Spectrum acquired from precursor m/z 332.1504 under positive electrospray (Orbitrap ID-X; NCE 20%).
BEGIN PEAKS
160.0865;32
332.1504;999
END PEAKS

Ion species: [M+H]+. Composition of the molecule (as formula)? C19H17N5O. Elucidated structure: O=C(NCCn1nc(-c2ccncc2)cc1C)c1cccc(C#N)c1.
